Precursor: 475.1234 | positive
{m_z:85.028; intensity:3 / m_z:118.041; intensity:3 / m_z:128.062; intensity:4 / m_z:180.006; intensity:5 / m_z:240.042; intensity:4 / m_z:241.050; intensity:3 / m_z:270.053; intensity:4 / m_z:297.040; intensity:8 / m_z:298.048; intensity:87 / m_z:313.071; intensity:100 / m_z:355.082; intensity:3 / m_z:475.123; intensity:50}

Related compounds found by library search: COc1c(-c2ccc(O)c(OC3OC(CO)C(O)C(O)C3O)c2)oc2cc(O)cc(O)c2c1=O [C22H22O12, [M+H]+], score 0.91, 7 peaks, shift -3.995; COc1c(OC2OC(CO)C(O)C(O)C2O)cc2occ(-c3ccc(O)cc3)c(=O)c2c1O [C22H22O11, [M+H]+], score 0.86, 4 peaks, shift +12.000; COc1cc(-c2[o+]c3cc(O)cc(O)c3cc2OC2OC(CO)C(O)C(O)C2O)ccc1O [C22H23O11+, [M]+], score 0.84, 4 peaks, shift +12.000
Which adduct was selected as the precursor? [M+H]+
Formula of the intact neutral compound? C23H22O11
Can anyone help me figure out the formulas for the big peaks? 313.071 C17H13O6+; 298.048 C16H10O6+; 297.040 C16H9O6+; 270.053 C15H10O5+
Mass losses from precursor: C6H10O5 (an anhydrohexose) to 313.071
Compound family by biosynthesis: Shikimates and Phenylpropanoids > Isoflavonoids > Isoflavones
Candidate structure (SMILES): c1cc(OC2OC(CO)C(O)C(O)C2O)ccc1-c1coc2cc3c(c(OC)c2c1=O)OCO3
Name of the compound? 5-Methoxy-4'-(beta-D-glucopyranosyloxy)-6,7-(methylenedioxy)isoflavone
Instrument: Orbitrap ID-X, MSn scans merged into one pseudo-MS2
CE: stepped or merged NCE 20/40/45/60
